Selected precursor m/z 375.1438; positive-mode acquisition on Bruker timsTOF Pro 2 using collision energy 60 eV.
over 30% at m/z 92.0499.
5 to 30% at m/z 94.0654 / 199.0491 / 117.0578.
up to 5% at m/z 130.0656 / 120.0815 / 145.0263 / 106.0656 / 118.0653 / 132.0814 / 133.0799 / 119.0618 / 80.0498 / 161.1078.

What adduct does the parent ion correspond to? [M+H]+. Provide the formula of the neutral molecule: C19H17F3N4O. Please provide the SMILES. c1(CN(Cc2nc(-c3ccc(C(F)(F)F)cc3)no2)C2CC2)cccnc1.
